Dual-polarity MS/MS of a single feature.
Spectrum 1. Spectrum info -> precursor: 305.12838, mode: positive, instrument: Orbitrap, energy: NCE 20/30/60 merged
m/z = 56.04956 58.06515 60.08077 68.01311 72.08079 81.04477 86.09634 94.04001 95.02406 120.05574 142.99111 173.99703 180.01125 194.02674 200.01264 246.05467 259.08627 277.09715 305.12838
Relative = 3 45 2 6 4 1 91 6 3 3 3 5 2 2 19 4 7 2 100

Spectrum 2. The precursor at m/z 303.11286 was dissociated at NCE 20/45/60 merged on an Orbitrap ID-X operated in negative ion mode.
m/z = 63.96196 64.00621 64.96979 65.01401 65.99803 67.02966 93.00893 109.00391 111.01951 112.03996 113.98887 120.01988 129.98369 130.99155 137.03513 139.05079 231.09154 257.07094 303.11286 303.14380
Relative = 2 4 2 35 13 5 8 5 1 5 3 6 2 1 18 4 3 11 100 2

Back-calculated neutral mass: 304.1211 from 305.12838 as [M+H]+; 304.1201 from 303.11286 as [M-H]-.
Formula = C11H20N4O4S
Fragments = from the [M-H]- precursor, 257.07094 C9H13N4O3S-; 137.03513 C6H5N2O2-; 109.00391 C4HN2O2-; 93.00893 C4HN2O-; 65.01401 C3HN2-
Smiles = O(CC)C(=O)c1cn[nH]c1S(=O)(=O)NCCN(C)CC
